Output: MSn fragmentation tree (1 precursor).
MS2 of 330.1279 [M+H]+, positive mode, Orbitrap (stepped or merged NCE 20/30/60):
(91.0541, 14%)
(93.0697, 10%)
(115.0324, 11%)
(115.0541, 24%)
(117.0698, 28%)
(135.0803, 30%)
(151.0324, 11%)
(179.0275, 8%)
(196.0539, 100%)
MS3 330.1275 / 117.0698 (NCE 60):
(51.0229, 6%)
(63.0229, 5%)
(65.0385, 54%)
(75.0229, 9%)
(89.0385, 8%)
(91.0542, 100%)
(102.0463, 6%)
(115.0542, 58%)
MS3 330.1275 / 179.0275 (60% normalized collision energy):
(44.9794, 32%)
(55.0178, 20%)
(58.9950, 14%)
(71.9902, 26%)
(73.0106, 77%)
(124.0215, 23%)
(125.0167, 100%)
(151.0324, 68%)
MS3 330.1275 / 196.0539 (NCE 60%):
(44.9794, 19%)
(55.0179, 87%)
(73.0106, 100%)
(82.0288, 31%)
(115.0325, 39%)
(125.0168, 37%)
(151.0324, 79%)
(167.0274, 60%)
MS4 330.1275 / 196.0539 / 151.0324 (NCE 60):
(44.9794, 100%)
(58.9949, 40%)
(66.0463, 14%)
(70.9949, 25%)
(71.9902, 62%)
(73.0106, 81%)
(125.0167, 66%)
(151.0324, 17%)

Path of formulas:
C17H20N3O2S+, minus C8H11N3O2S gives C9H9+
C17H20N3O2S+, minus C9H13NO gives C8H7N2OS+
C17H20N3O2S+, minus C9H10O gives C8H10N3OS+, minus CH3NO gives C7H7N2S+
Provide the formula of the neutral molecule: C17H19N3O2S
Give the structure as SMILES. C(O)C(NCc1cc(=O)n2cc(C)sc2n1)c1ccccc1C
